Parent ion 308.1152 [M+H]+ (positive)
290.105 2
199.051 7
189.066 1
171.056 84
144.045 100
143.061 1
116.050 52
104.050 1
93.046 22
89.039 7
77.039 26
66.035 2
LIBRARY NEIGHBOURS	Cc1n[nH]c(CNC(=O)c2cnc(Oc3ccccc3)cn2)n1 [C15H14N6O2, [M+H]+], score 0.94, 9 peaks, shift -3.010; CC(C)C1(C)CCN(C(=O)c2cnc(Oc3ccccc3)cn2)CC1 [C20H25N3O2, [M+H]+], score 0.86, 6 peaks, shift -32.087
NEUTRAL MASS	307.1069
CANDIDATE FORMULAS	C8H15ClFN9O (+2.3 ppm), C16H13N5O2 (+3.3 ppm), C8H18ClN9S (-4.9 ppm); 40 CHNOPSFCl formulas within 10 ppm
FORMULA	C16H13N5O2
FRAGMENTS	171.056 C10H7N2O+; 93.046 C5H5N2+; 77.039 C6H5+
SMILES	O(c1ccccc1)c1cnc(C(=O)NCc2cnccn2)cn1
INSTRUMENT	Bruker timsTOF Pro 2
COLLISION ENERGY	40 eV
CCS	177.4
